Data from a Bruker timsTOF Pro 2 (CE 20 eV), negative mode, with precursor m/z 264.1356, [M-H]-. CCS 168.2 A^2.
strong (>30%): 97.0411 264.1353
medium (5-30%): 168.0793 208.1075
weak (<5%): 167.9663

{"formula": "C13H19N3O3", "fragments": "208.1075 C10H14N3O2-, 168.0793 C7H10N3O2-, 97.0411 C4H5N2O-", "rdbe": "6", "smiles": "Cc1cc(NC(=O)CN(C)C(=O)C2CCCC2)no1"}
